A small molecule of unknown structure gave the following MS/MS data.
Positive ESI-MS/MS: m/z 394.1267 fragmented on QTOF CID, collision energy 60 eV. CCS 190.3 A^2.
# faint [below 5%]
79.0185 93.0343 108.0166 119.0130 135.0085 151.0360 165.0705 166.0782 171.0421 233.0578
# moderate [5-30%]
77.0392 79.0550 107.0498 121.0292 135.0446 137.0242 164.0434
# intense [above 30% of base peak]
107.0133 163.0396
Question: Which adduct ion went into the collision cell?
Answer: [M+H]+
Question: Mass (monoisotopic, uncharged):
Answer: 393.1188
Question: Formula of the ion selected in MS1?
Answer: C20H19F3NO4+
Question: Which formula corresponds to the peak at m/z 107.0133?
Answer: C6H3O2+
Question: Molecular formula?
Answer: C20H18F3NO4
Question: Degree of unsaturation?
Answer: 11
Question: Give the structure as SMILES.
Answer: O=C(c1cccc2c1OCCO2)N1CCOC(c2ccc(C(F)(F)F)cc2)C1
Question: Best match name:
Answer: 4-(2,3-dihydro-1,4-benzodioxine-5-carbonyl)-2-[4-(trifluoromethyl)phenyl]morpholine
